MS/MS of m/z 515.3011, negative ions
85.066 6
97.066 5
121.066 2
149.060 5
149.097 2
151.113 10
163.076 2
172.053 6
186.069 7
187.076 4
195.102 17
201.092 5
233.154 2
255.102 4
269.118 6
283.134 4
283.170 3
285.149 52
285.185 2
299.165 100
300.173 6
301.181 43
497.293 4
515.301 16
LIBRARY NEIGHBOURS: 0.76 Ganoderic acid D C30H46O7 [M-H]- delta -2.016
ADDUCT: [M-H]-
CANDIDATE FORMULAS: C30H44O7 (-0.6 ppm), C24H45N4O6P (+1.4 ppm), C28H44ClF3N2O (-2.0 ppm), C28H50Cl2N2S (+2.3 ppm), C27H45FO8 (-2.8 ppm); 80 CHNOPSFCl formulas within 5 ppm
FORMULA: C30H44O7
FRAGMENTS: 301.181 C19H25O3-, 300.173 C19H24O3-, 299.165 C19H23O3-, 285.149 C18H21O3-, 195.102 C11H15O3-, 186.069 C12H10O2-, 151.113 C10H15O-, 85.066 C5H9O-
CLASS: Prenol lipids / Triterpenoids
SMILES: CC(CC(=O)CC(C)C1CC(O)C2(C)C3=C(C(=O)CC12C)C1(C)CCC(=O)C(C)(C)C1CC3O)C(=O)O
NAME: Ganoderic acid A
MAIN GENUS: Ganoderma
INSTRUMENT: Orbitrap ID-X, MSn scans merged into one pseudo-MS2
COLLISION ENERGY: stepped or merged NCE 20/40/45/60
